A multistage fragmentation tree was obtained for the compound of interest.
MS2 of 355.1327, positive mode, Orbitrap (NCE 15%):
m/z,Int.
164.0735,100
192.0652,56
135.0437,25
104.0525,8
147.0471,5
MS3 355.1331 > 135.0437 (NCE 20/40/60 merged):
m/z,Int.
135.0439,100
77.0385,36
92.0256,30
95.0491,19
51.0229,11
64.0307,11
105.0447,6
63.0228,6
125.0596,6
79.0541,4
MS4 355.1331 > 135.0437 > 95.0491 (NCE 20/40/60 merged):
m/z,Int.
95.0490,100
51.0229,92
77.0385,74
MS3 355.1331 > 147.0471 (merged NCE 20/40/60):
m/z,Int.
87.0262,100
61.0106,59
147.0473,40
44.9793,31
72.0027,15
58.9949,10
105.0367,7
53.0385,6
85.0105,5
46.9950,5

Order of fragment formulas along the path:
C16H23N2O5S+ -(C8H16N2O3S)-> C8H7O2+ -(C2O)-> C6H7O+
C16H23N2O5S+ -(C10H12N2O3)-> C6H11O2S+
Precursor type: [M+H]+
Deduce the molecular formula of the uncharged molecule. C16H22N2O5S
Molecular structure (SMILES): COC(=O)C(CCSC)NC(=O)CNC(=O)c1ccc(OC)cc1
